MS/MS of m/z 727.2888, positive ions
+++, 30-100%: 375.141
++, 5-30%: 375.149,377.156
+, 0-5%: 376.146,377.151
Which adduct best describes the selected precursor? [2M+Na]+. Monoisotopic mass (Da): 352.1511. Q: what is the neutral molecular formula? C17H19F3N4O. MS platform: Bruker timsTOF Pro 2. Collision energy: 20 eV. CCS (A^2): 246.3.
